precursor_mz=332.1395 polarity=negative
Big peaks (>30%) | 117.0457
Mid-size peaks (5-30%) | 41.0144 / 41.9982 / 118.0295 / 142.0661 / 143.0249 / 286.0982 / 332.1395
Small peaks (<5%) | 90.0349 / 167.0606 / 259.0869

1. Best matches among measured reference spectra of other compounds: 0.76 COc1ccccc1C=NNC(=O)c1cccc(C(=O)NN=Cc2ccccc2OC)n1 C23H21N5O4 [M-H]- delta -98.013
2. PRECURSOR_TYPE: [M-H]-
3. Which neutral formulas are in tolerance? C9H21F2N5O6 (+2.4 ppm), C20H19N3O2 (-2.9 ppm), C14H24ClN3O4 (+3.7 ppm), C13H24F4NO2P (-3.9 ppm), C14H24ClF4NO (-4.4 ppm); 24 CHNOPSFCl formulas within 5 ppm
4. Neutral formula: C20H19N3O2
5. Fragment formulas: 286.0982 C18H12N3O-, 118.0295 C7H4NO-, 117.0457 C7H5N2-
6. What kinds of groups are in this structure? amide, benzene ring, pyridine
7. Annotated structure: Cc1nc2ccccc2cc1C(=O)NN=Cc1ccccc1OCC
8. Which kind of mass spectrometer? Orbitrap ID-X, MSn scans merged into one pseudo-MS2
9. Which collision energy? merged NCE 20/30/40/60
